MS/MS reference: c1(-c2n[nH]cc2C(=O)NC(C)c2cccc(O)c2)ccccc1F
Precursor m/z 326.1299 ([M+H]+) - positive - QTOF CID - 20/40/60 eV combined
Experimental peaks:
Large [>30%]: [77.039 [C6H5+],121.065 [C8H9O+],189.047 [C10H6FN2O+],206.073 [C10H9FN3O+]]
Medium [5-30%]: [91.054 [C7H7+],93.070 [C7H9+],103.054 [C8H7+],326.130 [C18H17FN3O2+]]
CCS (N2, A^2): 173.4
